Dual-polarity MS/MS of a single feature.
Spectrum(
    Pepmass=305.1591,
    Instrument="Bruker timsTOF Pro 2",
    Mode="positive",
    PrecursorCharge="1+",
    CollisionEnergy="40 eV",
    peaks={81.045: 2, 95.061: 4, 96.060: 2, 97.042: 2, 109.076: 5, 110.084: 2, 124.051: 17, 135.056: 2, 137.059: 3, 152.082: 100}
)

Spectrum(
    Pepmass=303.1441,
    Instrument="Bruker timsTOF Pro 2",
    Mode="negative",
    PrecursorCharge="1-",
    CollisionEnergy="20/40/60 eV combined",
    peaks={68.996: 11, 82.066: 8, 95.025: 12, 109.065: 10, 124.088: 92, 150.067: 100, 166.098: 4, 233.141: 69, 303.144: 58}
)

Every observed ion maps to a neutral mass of 304.1518 from 305.1591 as [M+H]+; 304.1514 from 303.1441 as [M-H]-.
FORMULA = C13H19F3N4O
FRAGMENTS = from the [M+H]+ precursor, 152.082 C7H10N3O+, 137.059 C6H8F3+, 124.051 C5H6N3O+, 109.076 C6H9N2+, 95.061 C5H7N2+
SMILES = C(=O)(Nc1cn(C)nc1CC)NC(C)(C1CC1)C(F)(F)F
